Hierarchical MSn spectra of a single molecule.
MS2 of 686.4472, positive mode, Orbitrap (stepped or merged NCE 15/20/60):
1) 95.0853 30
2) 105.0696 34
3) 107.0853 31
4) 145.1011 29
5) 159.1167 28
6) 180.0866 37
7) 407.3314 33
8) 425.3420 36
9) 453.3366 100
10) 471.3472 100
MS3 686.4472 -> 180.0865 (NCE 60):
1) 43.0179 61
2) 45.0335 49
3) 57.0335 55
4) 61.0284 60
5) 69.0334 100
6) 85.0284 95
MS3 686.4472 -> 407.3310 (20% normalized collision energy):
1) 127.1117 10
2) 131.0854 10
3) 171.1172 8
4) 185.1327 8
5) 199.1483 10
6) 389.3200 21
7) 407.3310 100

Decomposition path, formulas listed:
C36H64NO11+ -(C7H21NO10)-> C29H43O+
adduct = [M+NH4]+
formula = C36H60O11
class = Terpene glycosides
smiles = CC(CCC(O)C(C)(C)O)C1CCC2(C)C3CCC4C(C)(C(=O)OC5OC(CO)C(O)C(O)C5O)C(O)CC(O)C45CC35CCC12C
